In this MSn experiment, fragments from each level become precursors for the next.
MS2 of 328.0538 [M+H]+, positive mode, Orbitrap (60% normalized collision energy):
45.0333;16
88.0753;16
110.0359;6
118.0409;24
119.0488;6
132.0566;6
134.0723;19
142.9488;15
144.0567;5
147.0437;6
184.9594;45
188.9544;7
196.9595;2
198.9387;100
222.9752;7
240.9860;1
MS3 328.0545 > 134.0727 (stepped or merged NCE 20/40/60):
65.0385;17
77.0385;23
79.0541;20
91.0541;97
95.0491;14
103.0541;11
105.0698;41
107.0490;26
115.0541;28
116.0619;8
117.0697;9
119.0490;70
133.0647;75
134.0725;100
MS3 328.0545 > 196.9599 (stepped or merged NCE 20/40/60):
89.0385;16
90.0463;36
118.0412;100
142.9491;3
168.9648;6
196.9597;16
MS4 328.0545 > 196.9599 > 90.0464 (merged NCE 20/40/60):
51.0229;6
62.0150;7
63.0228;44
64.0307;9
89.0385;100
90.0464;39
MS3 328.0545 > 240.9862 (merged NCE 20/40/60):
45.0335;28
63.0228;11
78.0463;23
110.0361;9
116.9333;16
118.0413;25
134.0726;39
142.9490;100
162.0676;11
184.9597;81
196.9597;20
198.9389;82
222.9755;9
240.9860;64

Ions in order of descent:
C14H19BrNO3+ -(C5H9BrNO2)-> C9H10O+
C14H19BrNO3+ -(C6H13NO2)-> C8H6BrO+
C14H19BrNO3+ -(C4H9NO)-> C10H10BrO2+
Empirical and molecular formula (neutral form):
C14H18BrNO3
Suggested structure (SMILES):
CCCOc1ccc(Br)cc1C(=O)N1CCOCC1
